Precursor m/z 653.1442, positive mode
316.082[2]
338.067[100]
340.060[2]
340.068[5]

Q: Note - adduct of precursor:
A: [2M+Na]+
Q: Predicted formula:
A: C13H17NO6S
Q: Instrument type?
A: Bruker timsTOF Pro 2
Q: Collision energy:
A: 20 eV
Q: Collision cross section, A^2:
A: 239.8
